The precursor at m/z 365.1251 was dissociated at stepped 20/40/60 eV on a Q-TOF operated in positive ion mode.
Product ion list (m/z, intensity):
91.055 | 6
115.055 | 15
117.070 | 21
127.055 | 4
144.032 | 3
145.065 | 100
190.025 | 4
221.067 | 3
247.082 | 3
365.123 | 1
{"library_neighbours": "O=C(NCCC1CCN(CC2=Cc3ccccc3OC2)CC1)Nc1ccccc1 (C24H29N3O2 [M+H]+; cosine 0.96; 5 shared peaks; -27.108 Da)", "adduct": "[M+H]+", "candidate_formulas": "C13H21ClF4N2O3 (+0.4 ppm), C19H16N4O4 (+1.8 ppm), C18H21ClN2O4 (-3.2 ppm), C13H17N8O3P (+4.7 ppm); 112 CHNOPSFCl formulas within 10 ppm", "formula": "C19H16N4O4", "smiles": "CC(c1cc2ccccc2o1)N(C)C(=O)c1n[nH]c2ccc([N+](=O)[O-])cc12"}
